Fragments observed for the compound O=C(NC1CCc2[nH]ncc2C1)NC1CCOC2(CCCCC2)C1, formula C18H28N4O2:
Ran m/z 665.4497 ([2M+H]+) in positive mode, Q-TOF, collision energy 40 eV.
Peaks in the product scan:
[109.1015,2] = C8H13+
[121.0785,2] = C7H9N2+
[123.1180,2] = C9H15+
[135.1186,5] = C10H15+
[138.1017,4]
[153.1278,20] = C10H17O+
[170.1551,35] = C10H20NO+
[181.1093,100] = C8H13N4O+
[237.1375,8]
[333.2291,46]
CCS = 270.1
